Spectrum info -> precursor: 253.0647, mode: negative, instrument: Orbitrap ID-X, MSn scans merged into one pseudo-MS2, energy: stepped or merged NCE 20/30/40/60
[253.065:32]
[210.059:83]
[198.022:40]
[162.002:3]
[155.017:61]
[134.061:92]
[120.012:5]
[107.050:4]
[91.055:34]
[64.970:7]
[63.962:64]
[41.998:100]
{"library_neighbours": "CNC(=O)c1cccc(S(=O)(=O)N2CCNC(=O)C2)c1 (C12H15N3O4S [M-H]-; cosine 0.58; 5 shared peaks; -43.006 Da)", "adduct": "[M-H]-", "neutral_mass": "254.0725", "candidate_formulas": "C11H14N2O3S (-2.1 ppm), C8H12F2N2O5 (+2.2 ppm), C13H15ClO3 (+4.0 ppm), C12H15O4P (+4.6 ppm), C19H10O (-4.7 ppm); 14 CHNOPSFCl formulas within 5 ppm", "formula": "C11H14N2O3S", "fragments": "210.059 C10H12NO2S-; 198.022 C8H8NO3S-; 155.017 C7H7O2S-; 134.061 C8H8NO-; 91.055 C7H7-; 64.970 HO2S-; 63.962 O2S-; 41.998 CNO-", "smiles": "Cc1ccc(S(=O)(=O)NC2CC2)cc1C(N)=O"}
